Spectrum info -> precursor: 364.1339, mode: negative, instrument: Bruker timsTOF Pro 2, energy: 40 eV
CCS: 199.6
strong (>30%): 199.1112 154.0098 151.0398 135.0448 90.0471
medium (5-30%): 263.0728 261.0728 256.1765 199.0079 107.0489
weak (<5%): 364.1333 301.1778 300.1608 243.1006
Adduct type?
[M-H]-
What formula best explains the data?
C17H23N3O4S
Deduced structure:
CCc1c(NS(=O)(=O)c2ccc(C(=O)O)c(C)c2)cnn1CC(C)C
Identified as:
4-{[5-ethyl-1-(2-methylpropyl)-1H-pyrazol-4-yl]sulfamoyl}-2-methylbenzoic acid
